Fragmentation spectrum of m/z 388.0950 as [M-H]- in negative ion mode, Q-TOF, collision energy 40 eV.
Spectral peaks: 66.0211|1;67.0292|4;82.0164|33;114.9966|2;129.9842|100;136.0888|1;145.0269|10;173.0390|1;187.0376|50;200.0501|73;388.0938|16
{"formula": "C16H18F3N3O3S", "smiles": "CC1(C)CN(S(=O)(=O)c2c[nH]cn2)CC(c2cccc(C(F)(F)F)c2)O1", "name": "4-(1H-imidazole-4-sulfonyl)-2,2-dimethyl-6-[3-(trifluoromethyl)phenyl]morpholine"}
